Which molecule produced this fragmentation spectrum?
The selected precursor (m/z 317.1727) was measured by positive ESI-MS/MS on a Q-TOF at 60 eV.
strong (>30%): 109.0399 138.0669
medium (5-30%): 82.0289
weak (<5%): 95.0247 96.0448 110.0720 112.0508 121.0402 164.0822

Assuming [M+H]+, subtracting the adduct gives 317.1727 - 1.0073 = 316.1654 Da for the neutral.
Searched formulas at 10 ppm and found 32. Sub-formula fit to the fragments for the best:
C12H21FN6O3 -1.6 ppm, 100%
C15H20N6O2 +2.1 ppm, 100%
C13H25N4O3P -3.2 ppm, 100%
C10H21ClN10 +4.8 ppm, 100%
C12H24N6O2S -8.6 ppm, 100%
C10H21ClN10 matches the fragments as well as C15H20N6O2; still, the formula is C15H20N6O2 (+2.1 ppm, RDBE 9).
Main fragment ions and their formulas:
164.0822 C8H10N3O+, loss of C7H11N3O
138.0669 C6H8N3O+, loss of C9H13N3O
109.0399 C5H5N2O+, loss of C10H16N4O
95.0247 C4H3N2O+, loss of C11H18N4O
82.0289 C4H4NO+, loss of C11H17N5O
Q: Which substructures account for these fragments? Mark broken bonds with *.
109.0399 *C(=O)c1cn[nH]c1C
Identity: 4-ethoxy-2-[4-(5-methyl-1H-pyrazole-4-carbonyl)piperazin-1-yl]pyrimidine, C15H20N6O2, structure c1(OCC)ccnc(N2CCN(C(=O)c3cn[nH]c3C)CC2)n1.
